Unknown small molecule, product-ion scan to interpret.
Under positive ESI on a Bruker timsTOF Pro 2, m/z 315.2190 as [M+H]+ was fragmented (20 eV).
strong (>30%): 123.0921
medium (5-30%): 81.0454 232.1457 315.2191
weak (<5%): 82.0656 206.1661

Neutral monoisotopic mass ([M+H]+): 315.2190 - 1.0073 = 314.2117 Da
10 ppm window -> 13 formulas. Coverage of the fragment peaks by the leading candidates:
C16H31N2O2P -1.9 ppm, 100%
C17H31ClN2O -2.4 ppm, 100%
C18H26N4O +3.4 ppm, 100%
C11H23FN10 +8.3 ppm, 100%
Coverage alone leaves C18H26N4O and C11H23FN10 tied. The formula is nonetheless C18H26N4O (+3.4 ppm, RDBE 8).
Product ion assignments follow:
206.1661 C12H20N3+, loss of C6H7NO
123.0921 C7H11N2+, loss of C11H16N2O
81.0454 C4H5N2+, loss of C14H22N2O
Give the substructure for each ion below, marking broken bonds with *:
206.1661 *C1CCN(Cc2cnn(C(C)C)c2)CC1
123.0921 *Cc1cnn(C(C)C)c1
81.0454 *Cc1cnn(*)c1
Conclusion: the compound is Cc1cccc(OC2CCN(Cc3cnn(C(C)C)c3)CC2)n1, formula C18H26N4O.
